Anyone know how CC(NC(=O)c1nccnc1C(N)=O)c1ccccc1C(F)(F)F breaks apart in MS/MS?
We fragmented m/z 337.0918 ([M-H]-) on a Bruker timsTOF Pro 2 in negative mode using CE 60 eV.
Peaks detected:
strong (>30%): 145.0269 [C7H4F3-]
medium (5-30%): 148.0575 144.0466 79.0302 [C4H3N2-] 148.0146 [C6H2N3O2-] 144.0497 148.0529 79.0328 126.0350 [C9H4N-] 216.0552
weak (<5%): 91.0322 68.9973 68.9941 [CF3-] 234.0664 [C14H8N3O-] 148.0506 [C7H6N3O-] 104.0230 208.0860 [C13H10N3-] 121.0350 210.0499 149.0517
CCS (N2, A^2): 172.7
